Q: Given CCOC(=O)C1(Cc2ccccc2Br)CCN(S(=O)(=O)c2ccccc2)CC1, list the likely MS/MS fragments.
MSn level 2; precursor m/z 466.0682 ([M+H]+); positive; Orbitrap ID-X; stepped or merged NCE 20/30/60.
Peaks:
77.0383:8 95.0488:53 141.0002:39 168.9643:14 170.0266:45 172.1120:9 235.0114:20 246.1488:15 250.0224:11 392.0308:100 466.0678:31
